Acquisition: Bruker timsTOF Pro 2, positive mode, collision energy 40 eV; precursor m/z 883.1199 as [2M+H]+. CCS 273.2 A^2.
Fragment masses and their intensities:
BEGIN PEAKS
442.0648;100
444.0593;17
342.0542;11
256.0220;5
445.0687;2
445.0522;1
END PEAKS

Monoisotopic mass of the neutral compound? 441.0565
Which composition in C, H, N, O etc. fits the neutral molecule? C19H15N5O4S2
